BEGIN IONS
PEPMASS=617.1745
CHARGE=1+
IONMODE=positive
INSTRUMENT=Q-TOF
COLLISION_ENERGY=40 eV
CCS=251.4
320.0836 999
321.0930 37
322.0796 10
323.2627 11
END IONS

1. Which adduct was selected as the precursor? [2M+Na]+
2. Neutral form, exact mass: 297.0936
3. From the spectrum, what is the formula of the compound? C16H15N3OS
4. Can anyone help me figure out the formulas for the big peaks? 320.0836 C16H15N3NaOS+
5. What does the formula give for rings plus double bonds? 11
